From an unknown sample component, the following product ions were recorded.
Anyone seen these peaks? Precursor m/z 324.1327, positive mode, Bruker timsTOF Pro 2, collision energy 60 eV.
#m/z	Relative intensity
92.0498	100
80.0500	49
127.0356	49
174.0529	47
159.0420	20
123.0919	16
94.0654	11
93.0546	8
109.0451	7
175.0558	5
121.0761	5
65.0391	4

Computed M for [M+H]+: 324.1327 - 1.0073 = 323.1254
Taking C16H16F3N3O from the 43 candidates at 10 ppm (+2.7 ppm error, RDBE 9).
Can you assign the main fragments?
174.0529 C8H7F3N+, loss of C8H10N2O
159.0420 C8H6F3+, loss of C8H11N3O
127.0356 C7H5F2+, loss of C9H12FN3O
123.0919 C7H11N2+, loss of C9H6F3NO
121.0761 C7H9N2+, loss of C9H8F3NO
109.0451 C7H6F+, loss of C9H11F2N3O
94.0654 C6H8N+, loss of C10H9F3N2O
92.0498 C6H6N+, loss of C10H11F3N2O
80.0500 C5H6N+, loss of C11H11F3N2O
Substructures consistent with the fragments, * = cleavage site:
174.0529 *C(N)c1cccc(C(F)(F)F)c1
159.0420 *C(*)c1cccc(C(F)(F)F)c1
123.0919 *N(C)Cc1ccccn1
121.0761 *N(C)Cc1ccccn1
Formula C16H16F3N3O - structure O=C(C(N)c1cccc(C(F)(F)F)c1)N(C)Cc1ccccn1.
